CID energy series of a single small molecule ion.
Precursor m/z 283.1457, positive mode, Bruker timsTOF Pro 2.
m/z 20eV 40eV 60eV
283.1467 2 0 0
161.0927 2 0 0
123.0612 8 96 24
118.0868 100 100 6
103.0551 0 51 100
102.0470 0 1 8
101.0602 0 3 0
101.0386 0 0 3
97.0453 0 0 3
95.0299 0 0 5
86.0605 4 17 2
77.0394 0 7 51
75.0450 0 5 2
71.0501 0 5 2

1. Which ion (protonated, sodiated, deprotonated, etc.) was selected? [M+H]+
2. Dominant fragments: 123.0612 C8H8F+; 118.0868 C5H12NO2+; 86.0605 C4H8NO+
3. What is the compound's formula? C14H19FN2O3
4. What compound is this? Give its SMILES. COC1COCC1NC(=O)NC(C)c1ccc(F)cc1
